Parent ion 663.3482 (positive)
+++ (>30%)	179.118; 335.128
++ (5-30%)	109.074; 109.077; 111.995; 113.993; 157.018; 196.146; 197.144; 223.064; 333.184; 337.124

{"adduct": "[2M+H]+", "neutral_mass": "331.1696", "formula": "C18H22FN3O2", "groups": "amide, benzene ring, pyrazole, aryl fluoride", "smiles": "CCC(CC)n1nc(C(=O)NC2COc3cccc(F)c32)cc1C", "instrument": "Bruker timsTOF Pro 2", "collision_energy": "20/40/60 eV combined", "ccs": "247.1"}
